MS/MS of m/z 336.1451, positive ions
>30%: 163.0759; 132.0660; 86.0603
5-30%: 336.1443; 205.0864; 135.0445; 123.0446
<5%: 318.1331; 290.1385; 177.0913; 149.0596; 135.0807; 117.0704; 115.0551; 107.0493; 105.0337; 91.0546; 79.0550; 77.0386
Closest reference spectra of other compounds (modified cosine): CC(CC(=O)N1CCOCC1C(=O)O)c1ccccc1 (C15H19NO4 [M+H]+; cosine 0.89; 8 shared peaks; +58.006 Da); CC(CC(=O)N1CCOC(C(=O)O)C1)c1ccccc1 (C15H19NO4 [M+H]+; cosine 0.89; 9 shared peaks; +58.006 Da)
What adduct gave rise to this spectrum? [M+H]+
Identify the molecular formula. C17H21NO6
RDB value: 8
Give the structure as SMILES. c1cc(CCC(=O)N2CCOCC2C(=O)O)cc2c1OCCCO2
MS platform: Bruker timsTOF Pro 2
Which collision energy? stepped 20/40/60 eV
CCS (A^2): 179.7
